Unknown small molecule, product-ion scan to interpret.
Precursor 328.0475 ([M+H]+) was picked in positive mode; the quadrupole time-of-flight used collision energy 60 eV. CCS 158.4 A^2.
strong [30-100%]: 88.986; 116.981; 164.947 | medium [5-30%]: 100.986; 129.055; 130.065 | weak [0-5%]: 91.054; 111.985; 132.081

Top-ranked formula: C14H14FNO3S2. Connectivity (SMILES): O=S(=O)(c1sccc1F)N1CCOCC1c1ccccc1.
